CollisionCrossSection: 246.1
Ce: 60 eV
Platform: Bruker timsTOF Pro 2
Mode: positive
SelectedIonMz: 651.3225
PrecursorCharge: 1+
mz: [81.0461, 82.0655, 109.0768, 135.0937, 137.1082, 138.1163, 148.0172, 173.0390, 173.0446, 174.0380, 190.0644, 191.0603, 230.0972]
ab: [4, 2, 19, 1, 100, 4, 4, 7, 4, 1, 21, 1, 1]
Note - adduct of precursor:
[2M+H]+
Enter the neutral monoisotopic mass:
325.1572
What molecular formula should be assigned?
C14H23N5O2S
Assign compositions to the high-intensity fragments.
190.0644 C6H12N3O2S+; 137.1082 C8H13N2+; 109.0768 C6H9N2+
SMILES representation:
CCC(NS(=O)(=O)c1cn(C(C)C)cn1)c1cnn(CC)c1
Library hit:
N-[1-(1-ethyl-1H-pyrazol-4-yl)propyl]-1-(propan-2-yl)-1H-imidazole-4-sulfonamide
